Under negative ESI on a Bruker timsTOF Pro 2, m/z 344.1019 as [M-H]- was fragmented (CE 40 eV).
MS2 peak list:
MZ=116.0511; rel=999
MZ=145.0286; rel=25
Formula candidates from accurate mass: C10H16ClF4N7 (0.0 ppm), C18H14F3N3O (+0.8 ppm), C9H20FN5O6S (-7.7 ppm); 78 CHNOPSFCl formulas within 10 ppm
Formula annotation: C18H14F3N3O
Major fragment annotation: 116.0511 C8H6N-
Molecular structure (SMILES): O=C(NCc1cccc(C(F)(F)F)c1)c1ccccc1-n1cccn1
What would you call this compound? 2-(1H-pyrazol-1-yl)-N-{[3-(trifluoromethyl)phenyl]methyl}benzamide
